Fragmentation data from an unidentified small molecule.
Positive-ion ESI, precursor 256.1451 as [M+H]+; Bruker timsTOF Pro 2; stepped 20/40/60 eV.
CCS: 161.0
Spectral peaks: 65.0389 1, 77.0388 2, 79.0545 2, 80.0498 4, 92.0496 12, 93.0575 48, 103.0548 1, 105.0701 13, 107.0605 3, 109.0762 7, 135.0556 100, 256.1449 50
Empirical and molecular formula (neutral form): C15H17N3O
Report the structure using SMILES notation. Cc1ccccc1CNC(=O)NCc1cccnc1
